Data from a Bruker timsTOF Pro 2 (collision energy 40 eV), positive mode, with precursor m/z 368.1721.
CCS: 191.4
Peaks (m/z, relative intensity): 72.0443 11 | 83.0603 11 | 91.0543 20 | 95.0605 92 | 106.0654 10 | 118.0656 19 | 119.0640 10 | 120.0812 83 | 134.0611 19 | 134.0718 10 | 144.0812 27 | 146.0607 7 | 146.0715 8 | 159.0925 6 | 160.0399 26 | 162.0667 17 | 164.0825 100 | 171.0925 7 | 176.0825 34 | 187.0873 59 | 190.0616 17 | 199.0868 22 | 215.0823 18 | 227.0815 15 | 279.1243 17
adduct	[M+H]+
neutral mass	367.1644
precursor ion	C19H22N5O3+
fragments	164.0825 C8H10N3O+, 120.0812 C8H10N+, 95.0605 C5H7N2+
formula	C19H21N5O3
rdbe	12
groups	amide; benzene ring; pyrazole
smiles	Cc1cccc(N(CCC(N)=O)C(=O)c2cc(Cn3cc(C)cn3)on2)c1
name	3-(1-{5-[(4-methyl-1H-pyrazol-1-yl)methyl]-1,2-oxazol-3-yl}-N-(3-methylphenyl)formamido)propanamide
